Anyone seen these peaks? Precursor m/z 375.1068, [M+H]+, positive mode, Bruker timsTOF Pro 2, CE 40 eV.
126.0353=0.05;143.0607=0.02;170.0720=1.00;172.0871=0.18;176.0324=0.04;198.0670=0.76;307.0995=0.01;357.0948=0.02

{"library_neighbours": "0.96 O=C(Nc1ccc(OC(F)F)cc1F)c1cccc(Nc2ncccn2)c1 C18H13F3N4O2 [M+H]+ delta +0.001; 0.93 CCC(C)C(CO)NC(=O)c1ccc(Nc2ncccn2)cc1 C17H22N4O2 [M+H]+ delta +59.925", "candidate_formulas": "C13H25ClFN2O3PS (-0.2 ppm), C9H15F4N8O2P (+0.9 ppm), C18H13F3N4O2 (+1.2 ppm), C16H10N10O2 (+1.9 ppm), C17H17F3O6 (+4.8 ppm); 144 CHNOPSFCl formulas within 10 ppm", "formula": "C18H13F3N4O2", "rdbe": "13", "smiles": "O=C(Nc1ccc(OC(F)F)c(F)c1)c1cccc(Nc2ncccn2)c1"}
